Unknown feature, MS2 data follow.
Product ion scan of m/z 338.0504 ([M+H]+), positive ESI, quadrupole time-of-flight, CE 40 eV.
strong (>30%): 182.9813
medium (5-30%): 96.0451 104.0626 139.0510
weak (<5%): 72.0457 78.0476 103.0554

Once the [M+H]+ adduct is accounted for, M = 338.0504 - 1.0073 = 337.0431 Da.
Elemental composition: C14H16BrN3O2, +1.6 ppm, RDBE 8.
Annotated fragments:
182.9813 C8H8Br+, loss of C6H9N3O2
139.0510 C6H7N2O2+, loss of C8H10BrN
104.0626 C8H8+, loss of C6H9BrN3O2
103.0554 C8H7+, loss of C6H10BrN3O2
96.0451 C5H6NO+, loss of C9H11BrN2O
The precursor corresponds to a C14H16BrN3O2 species with structure Cc1cc(CNC(=O)NCc2cccc(C)c2Br)on1.
